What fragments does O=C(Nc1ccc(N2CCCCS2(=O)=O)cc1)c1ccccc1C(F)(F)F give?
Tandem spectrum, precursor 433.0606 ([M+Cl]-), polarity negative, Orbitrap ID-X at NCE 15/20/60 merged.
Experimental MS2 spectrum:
397.0844 : 999 C18H16F3N2O3S-,
63.9622 : 826 O2S-,
145.0272 : 277 C7H4F3-,
108.0456 : 274,
134.0248 : 263
